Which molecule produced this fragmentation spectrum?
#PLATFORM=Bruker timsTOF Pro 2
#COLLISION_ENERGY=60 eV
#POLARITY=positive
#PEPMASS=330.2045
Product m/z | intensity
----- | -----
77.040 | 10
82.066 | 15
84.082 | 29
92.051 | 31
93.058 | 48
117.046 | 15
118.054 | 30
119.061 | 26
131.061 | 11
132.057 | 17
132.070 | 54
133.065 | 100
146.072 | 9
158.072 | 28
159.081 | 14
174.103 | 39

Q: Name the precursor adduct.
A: [M+H]+
Q: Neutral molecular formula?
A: C16H23N7O
Q: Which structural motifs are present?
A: amide; primary amine; benzene ring; piperidine
Q: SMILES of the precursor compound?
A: c1cccc(-n2nnnc2NC(CC)C(=O)N2CCCC(N)C2)c1
Q: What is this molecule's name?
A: 1-(3-aminopiperidin-1-yl)-2-[(1-phenyl-1H-1,2,3,4-tetrazol-5-yl)amino]butan-1-one
